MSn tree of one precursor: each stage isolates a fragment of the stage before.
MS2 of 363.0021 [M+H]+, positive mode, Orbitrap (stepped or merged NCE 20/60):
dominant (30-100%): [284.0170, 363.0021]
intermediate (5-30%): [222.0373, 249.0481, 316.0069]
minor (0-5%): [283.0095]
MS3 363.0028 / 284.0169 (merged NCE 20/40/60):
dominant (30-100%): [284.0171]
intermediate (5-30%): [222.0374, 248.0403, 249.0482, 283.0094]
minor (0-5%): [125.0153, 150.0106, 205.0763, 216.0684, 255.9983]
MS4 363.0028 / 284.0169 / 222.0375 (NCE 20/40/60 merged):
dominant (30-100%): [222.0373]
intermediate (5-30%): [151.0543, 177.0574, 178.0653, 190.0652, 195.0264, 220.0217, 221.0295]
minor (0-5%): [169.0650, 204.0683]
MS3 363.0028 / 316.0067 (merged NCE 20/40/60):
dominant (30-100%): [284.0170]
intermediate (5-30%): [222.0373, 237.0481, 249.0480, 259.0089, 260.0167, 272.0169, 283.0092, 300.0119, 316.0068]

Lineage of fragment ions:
C16H12ClN2O2S2+, minus CH3O2S gives C15H9ClN2S+
C16H12ClN2O2S2+, minus CH3S gives C15H9ClN2O2S+
formula: C16H11ClN2O2S2
smiles: CS(=O)(=O)c1ccc2c(c1)sc1nc(-c3ccc(Cl)cc3)cn12
